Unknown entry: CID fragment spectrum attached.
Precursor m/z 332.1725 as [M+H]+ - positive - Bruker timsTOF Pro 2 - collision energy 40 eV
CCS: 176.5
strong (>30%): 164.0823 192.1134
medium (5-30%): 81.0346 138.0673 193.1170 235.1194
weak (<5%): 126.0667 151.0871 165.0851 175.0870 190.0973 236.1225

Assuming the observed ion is [M+H]+, M is 332.1725 - 1.0073 = 331.1652 Da.
Candidates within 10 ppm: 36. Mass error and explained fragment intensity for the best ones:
C16H21N5O3 +2.4 ppm, 99%
C10H22N9O2P +5.5 ppm, 99%
C11H19F2N9O -8.6 ppm, 99%
C14H20F3N5O +9.7 ppm, 100%
Equal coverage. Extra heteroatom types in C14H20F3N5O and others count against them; C16H21N5O3 stands (+2.4 ppm, RDBE 9).
Sub-formulas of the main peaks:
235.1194 C11H15N4O2+, loss of C5H7NO
192.1134 C10H14N3O+, loss of C6H8N2O2
164.0823 C8H10N3O+, loss of C8H12N2O2
138.0673 C6H8N3O+, loss of C10H14N2O2
81.0346 C5H5O+, loss of C11H17N5O2
It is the C16H21N5O3 compound drawn as C1(NC(=O)NCc2ccoc2)CCCN(c2nccn(C)c2=O)C1.
